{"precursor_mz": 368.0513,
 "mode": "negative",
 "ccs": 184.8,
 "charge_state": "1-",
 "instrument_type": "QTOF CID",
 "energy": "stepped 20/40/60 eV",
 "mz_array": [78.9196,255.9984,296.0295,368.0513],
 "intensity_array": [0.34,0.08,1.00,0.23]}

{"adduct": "[M-H]-", "formula": "C16H20BrNO4", "fragments": "296.0295 C13H15BrNO2-, 255.9984 C10H11BrNO2-, 78.9196 Br-", "smiles": "CC1CC(C(=O)N(CCC(=O)O)Cc2cccc(Br)c2)CO1"}
